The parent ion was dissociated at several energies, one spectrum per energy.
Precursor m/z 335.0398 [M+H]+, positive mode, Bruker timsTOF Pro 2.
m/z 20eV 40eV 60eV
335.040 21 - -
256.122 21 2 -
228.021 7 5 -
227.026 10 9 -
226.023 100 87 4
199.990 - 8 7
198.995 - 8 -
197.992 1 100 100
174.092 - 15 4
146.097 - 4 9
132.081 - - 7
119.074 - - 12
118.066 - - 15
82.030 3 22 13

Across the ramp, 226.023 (C10H13BrN+) is the base peak at the low end and 197.992 (C8H9BrN+) at the high end.
Which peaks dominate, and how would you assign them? 256.122 C15H16N2O2+; 226.023 C10H13BrN+; 197.992 C8H9BrN+; 174.092 C11H12NO+; 82.030 C4H4NO+. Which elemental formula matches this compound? C15H15BrN2O2. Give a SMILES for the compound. Cc1cc(Br)c2c(c1)CCCN2C(=O)Cc1ccon1.
